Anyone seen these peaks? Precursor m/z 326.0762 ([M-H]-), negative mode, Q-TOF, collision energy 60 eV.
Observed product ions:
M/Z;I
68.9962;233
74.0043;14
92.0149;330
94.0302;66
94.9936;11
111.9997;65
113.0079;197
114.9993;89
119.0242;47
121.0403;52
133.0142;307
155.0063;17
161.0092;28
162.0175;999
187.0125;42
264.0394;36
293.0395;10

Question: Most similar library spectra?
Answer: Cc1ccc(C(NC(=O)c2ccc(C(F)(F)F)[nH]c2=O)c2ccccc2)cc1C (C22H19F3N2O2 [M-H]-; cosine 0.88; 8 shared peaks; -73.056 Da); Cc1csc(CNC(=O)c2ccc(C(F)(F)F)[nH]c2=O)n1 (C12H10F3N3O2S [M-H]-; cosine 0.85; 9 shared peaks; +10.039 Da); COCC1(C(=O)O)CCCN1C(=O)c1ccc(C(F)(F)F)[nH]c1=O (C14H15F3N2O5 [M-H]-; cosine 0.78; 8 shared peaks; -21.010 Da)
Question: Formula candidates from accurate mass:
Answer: C14H12F3N3O3 (+1.2 ppm), C8H17ClF3N3O5 (+7.9 ppm), C10H8F3N9O (+9.4 ppm); 71 CHNOPSFCl formulas within 10 ppm
Question: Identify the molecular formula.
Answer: C14H12F3N3O3
Question: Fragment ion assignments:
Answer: 162.0175 C6H3F3NO-; 133.0142 C5H2F3N-; 121.0403 C6H5N2O-; 119.0242 C6H3N2O-; 113.0079 C5HF2N-; 111.9997 C5F2N-; 94.0302 C5H4NO-; 68.9962 CF3-
Question: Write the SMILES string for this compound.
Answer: COc1ncccc1CNC(=O)c1ccc(C(F)(F)F)[nH]c1=O
